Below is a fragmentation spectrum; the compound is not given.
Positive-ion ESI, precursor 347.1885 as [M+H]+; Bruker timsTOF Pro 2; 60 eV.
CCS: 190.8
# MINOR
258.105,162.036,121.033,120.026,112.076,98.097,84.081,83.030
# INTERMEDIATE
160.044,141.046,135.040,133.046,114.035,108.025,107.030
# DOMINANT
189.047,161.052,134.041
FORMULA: C18H23FN4O2
SMILES: CC(C)(O)CN1CCN(C(=O)c2ccc(-n3cccn3)c(F)c2)CC1
